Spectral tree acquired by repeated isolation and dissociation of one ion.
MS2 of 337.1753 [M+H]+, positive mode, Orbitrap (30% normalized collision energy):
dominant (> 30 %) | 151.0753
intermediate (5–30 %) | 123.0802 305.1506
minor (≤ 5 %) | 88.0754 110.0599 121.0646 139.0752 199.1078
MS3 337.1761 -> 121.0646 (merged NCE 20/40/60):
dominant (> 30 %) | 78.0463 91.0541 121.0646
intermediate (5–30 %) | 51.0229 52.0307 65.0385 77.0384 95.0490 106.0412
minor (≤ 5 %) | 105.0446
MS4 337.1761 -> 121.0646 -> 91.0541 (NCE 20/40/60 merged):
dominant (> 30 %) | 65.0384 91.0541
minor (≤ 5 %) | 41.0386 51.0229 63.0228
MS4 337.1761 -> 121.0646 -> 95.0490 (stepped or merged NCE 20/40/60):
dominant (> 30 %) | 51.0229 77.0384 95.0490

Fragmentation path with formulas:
C17H25N2O5+ -(C9H16N2O4)-> C8H9O+ -(CH2O)-> C7H7+
C17H25N2O5+ -(C9H16N2O4)-> C8H9O+ -(C2H2)-> C6H7O+
{"formula": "C17H24N2O5", "smiles": "COCCN1CC(C(=O)NCc2cc(OC)ccc2OC)CC1=O", "name": "N-(2,5-DIMETHOXYBENZYL)-1-(2-METHOXYETHYL)-5-OXO-3-PYRROLIDINECARBOXAMIDE"}
